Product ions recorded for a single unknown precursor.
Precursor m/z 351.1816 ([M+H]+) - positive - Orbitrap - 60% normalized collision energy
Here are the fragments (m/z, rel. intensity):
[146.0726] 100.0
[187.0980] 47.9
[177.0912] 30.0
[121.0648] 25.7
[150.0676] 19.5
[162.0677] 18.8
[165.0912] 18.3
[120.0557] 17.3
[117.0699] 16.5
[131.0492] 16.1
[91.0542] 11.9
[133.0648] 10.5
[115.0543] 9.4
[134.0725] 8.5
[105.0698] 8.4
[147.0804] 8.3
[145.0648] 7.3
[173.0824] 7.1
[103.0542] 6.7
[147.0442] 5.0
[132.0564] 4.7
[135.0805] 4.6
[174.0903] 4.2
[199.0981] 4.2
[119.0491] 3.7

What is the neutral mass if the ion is [M+H]+? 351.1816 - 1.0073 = 350.1743 Da.
Neutral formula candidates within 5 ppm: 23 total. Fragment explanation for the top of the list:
C20H22N4O2 +0.1 ppm, 99%
C11H24FN8O2P -0.2 ppm, 91%
C17H23FN4O3 -3.1 ppm, 99%
Parsimony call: C20H22N4O2 (+0.1 ppm, RDBE 12) beats C17H23FN4O3, which covers the fragments equally but needs more heteroatom kinds.
Which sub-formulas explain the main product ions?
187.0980 C10H11N4+, loss of C10H12O2
177.0912 C11H13O2+, loss of C9H10N4
150.0676 C9H10O2+, loss of C11H13N4
146.0726 C10H10O+, loss of C10H13N4O
121.0648 C8H9O+, loss of C12H14N4O; methoxybenzyl
Interpreted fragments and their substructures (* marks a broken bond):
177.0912 *CCc1cc(OC)c(OC)cc1C*
Solution: 2-{2-cyclopropylpyrazolo[1,5-a]pyrazin-4-yl}-6,7-dimethoxy-1,2,3,4-tetrahydroisoquinoline (C20H22N4O2), SMILES COc1cc2c(cc1OC)CN(c1nccn3nc(C4CC4)cc13)CC2.
